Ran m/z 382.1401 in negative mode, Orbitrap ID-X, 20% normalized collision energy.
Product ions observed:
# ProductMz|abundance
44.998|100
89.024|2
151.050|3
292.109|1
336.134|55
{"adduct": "[M+HCOO]-", "formula": "C19H19N3O3", "smiles": "c1cc(=O)n(C)cc1C(=O)NCCc1coc(-c2ccc(C)cc2)n1"}
